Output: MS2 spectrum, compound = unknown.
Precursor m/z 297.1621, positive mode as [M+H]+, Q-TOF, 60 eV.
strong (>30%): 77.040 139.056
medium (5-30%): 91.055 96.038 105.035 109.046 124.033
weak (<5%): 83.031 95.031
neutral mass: 296.1536
precursor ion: C15H22FN2O3+
formula: C15H21FN2O3
smiles: COc1ccc(CNCC2(C(N)=O)CCOCC2)cc1F
name: 4-({[(3-fluoro-4-methoxyphenyl)methyl]amino}methyl)oxane-4-carboxamide
